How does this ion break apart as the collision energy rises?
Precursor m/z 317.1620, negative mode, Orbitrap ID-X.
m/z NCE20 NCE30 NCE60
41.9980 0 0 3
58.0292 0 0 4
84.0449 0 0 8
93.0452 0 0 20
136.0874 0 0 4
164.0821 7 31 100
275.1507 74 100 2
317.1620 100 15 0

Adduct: [M-H]-
Fragments: 275.1507 C14H19N4O2-, 93.0452 C5H5N2-
Formula: C16H22N4O3
Smiles: CC(=O)N1CCCC(C(=O)Nc2cc(C(=O)N(C)C)ccn2)C1
